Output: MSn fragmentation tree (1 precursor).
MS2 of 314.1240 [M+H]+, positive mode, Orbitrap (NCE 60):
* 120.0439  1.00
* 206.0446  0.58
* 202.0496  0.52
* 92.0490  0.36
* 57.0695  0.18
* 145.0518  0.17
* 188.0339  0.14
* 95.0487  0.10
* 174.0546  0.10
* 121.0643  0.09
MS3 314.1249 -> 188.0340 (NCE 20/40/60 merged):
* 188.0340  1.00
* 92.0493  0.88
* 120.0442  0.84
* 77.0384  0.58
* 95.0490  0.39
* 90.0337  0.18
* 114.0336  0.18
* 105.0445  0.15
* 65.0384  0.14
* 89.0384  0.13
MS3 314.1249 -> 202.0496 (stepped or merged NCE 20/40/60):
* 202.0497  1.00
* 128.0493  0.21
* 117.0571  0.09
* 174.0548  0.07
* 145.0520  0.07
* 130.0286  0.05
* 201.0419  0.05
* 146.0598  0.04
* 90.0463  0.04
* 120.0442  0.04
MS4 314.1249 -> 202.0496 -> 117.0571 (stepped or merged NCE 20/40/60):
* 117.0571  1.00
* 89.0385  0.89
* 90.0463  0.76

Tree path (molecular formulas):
C15H16N5O3+ -(C5H10N4)-> C10H6NO3+
C15H16N5O3+ -(C4H8N4)-> C11H8NO3+ -(C3HO3)-> C8H7N+
{"formula": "C15H15N5O3", "smiles": "CCCCn1c(=O)c(C(=O)c2nn[nH]n2)c(O)c2ccccc21", "name": "1-butyl-4-hydroxy-3-(1H-tetraazol-5-ylcarbonyl)-2(1H)-quinolinone"}
